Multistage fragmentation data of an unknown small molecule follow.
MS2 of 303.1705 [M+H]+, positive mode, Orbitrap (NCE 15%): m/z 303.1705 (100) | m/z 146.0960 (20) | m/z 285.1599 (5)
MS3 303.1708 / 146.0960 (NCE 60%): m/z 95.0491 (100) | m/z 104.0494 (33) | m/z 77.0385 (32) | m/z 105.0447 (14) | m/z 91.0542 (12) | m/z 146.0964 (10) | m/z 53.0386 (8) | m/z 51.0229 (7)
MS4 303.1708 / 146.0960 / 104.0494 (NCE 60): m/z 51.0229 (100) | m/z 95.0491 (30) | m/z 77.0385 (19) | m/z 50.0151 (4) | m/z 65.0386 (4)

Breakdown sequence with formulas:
C17H23N2O3+, minus C7H11NO3 gives C10H12N+, minus C3H6 gives C7H6N+
What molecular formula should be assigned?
C17H22N2O3
Identify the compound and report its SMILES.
C1(C(=O)O)CCCN(C2CCCN(c3ccccc3)C2=O)C1
